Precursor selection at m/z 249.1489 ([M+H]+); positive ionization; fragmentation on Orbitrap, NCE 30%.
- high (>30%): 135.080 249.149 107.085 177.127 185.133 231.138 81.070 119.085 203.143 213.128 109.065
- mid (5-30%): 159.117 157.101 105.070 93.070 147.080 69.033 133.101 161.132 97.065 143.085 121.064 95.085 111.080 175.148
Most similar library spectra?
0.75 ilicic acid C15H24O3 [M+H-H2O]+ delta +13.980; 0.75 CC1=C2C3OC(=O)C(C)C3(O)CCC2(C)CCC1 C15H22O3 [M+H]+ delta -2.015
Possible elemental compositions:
C8H20N6OS (-1.2 ppm), C15H20O3 (+1.5 ppm), C12H21FO4 (-3.1 ppm); 5 CHNOPSFCl formulas within 5 ppm
What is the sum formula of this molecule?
C15H20O3
Label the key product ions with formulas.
231.138 C15H19O2+; 203.143 C14H19O+; 185.133 C14H17+; 177.127 C12H17O+; 135.080 C9H11O+; 119.085 C9H11+; 107.085 C8H11+; 81.070 C6H9+
Name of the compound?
Rupestonic acid
What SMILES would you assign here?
C=C(C(=O)O)C1CCC(C)C2CC(=O)C(C)=C2C1
Which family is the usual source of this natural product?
Asteraceae
